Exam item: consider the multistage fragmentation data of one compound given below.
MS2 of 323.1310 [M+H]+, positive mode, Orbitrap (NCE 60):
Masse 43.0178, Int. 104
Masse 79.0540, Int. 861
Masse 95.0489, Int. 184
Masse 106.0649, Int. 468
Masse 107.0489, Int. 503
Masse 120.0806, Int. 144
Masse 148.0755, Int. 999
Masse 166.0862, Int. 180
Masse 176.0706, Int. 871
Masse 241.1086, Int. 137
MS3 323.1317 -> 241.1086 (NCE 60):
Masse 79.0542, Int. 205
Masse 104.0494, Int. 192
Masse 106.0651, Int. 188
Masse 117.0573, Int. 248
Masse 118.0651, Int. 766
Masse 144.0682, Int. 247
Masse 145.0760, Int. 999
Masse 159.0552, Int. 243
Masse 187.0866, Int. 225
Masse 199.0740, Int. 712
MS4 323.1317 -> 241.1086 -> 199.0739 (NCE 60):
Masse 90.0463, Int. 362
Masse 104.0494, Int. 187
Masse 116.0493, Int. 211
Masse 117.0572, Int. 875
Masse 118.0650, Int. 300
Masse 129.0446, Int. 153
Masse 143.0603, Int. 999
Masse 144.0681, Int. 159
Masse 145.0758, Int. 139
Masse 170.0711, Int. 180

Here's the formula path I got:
C15H17F2N4O2+ -(C2H4F2O)-> C13H13N4O+ -(C2H4N)-> C11H9N3O+
What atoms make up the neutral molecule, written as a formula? C15H16F2N4O2. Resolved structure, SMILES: FC(F)c1c(NC(=O)c2ccc(C)c(NC(C)=O)c2)cnn1C.
